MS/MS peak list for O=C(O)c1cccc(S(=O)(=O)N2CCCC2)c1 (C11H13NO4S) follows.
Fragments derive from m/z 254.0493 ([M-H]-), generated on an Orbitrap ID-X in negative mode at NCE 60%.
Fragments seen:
{"masses": [63.9619, 64.9697, 134.0275],
 "heights": [1.00, 0.83, 0.36]}
